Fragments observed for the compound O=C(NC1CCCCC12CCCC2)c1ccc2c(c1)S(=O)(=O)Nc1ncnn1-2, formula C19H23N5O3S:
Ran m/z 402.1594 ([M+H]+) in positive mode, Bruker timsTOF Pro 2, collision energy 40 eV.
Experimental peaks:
large: 266.035 / 249.008
medium: 223.029 / 202.073 / 175.062 / 137.133 / 132.057 / 95.086 / 81.070
small: 218.068 / 211.018 / 159.067 / 157.051 / 147.067 / 79.055
Ion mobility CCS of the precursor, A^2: 200.0
